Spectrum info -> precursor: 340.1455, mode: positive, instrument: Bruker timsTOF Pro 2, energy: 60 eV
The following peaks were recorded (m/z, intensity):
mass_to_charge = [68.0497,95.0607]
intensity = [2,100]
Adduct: [M+H]+
Neutral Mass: 339.1374
Formula: C14H19ClFN7
Smiles: Cn1nccc1CN1CC(F)CC1CNc1ncnc(N)c1Cl
